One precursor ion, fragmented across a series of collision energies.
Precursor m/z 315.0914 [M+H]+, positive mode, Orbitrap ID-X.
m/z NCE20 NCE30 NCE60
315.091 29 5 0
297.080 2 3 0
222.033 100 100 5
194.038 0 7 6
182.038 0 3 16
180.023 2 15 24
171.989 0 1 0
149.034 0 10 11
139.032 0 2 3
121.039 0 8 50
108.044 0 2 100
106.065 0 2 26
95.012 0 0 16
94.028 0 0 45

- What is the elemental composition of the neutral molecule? C15H14N4O2S
- Translate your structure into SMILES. C(=O)(CSc1nnc(-c2ccco2)n1C)Nc1ccccc1
